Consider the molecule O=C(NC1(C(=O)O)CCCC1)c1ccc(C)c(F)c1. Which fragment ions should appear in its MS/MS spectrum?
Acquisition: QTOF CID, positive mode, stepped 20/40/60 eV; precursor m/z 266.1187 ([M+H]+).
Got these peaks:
83.0298 13
84.0825 4 C5H10N+
109.0449 46 C7H6F+
137.0404 100 C8H6FO+
220.1142 33 C13H15FNO+
Ion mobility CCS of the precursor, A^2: 228.2
